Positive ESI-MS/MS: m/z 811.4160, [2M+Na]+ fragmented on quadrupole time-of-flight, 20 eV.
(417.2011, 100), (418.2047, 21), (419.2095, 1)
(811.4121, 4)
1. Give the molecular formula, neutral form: C21H26N6O2
